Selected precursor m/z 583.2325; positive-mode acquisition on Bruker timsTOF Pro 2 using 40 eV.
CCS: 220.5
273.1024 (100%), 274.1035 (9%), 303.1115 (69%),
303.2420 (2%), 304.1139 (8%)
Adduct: [2M+Na]+
Formula: C14H17FN2O3
Fragments: 303.1115 C14H17FN2NaO3+
